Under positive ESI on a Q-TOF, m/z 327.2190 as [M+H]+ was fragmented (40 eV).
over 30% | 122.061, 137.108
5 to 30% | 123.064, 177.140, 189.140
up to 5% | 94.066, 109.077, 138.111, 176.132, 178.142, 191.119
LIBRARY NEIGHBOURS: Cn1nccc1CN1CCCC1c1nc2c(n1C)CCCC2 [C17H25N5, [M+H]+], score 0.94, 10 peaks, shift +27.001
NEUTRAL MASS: 326.2107
FORMULA: C19H26N4O
SMILES: C1CCc2nc(C3CCCN3Cc3ccc(OC)nc3)n(C)c2C1
